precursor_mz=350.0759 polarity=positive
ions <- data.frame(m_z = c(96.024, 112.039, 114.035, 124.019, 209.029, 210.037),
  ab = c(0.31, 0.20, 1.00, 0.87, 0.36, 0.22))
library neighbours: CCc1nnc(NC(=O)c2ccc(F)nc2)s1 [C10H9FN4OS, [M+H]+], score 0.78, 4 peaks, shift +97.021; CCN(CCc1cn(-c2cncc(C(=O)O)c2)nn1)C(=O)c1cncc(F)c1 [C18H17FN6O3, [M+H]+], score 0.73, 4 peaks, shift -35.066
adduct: [M+H]+
candidate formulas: C19H12FN3OS (+0.3 ppm), C10H21ClFN3O3S2 (-3.1 ppm), C14H7F4N7 (-3.7 ppm); 55 CHNOPSFCl formulas within 5 ppm
formula: C19H12FN3OS
smiles: Fc1cc(C(=O)Nc2ccccc2-c2nc3ccccc3s2)ccn1
name: N-[2-(1,3-benzothiazol-2-yl)phenyl]-2-fluoropyridine-4-carboxamide
instrument: Orbitrap ID-X
collision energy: 60% (normalized)
